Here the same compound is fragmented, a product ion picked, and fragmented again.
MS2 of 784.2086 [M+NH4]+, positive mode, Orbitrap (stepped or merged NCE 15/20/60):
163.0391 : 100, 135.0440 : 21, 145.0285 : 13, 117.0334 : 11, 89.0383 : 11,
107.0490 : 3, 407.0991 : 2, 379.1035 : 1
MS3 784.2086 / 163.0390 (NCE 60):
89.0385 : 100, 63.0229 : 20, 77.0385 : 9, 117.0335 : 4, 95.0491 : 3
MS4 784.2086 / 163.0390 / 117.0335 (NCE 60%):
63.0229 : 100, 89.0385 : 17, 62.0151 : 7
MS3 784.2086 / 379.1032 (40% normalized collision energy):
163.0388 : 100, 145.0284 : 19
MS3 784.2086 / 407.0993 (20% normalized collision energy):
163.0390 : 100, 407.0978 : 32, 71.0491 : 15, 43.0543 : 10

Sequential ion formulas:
C37H38NO18+, minus C28H31NO15 gives C9H7O3+, minus CH2O2 gives C8H5O+
C37H38NO18+, minus C19H19NO9 gives C18H19O9+
C37H38NO18+, minus C18H19NO8 gives C19H19O10+
Q: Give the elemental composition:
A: C37H34O18
Q: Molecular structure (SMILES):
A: CC(C)C(=O)OC(C(=O)O)C(OC(=O)C=Cc1ccc(O)c(O)c1)C(OC(=O)C=Cc1ccc(O)c(O)c1)C(OC(=O)C=Cc1ccc(O)c(O)c1)C(=O)O
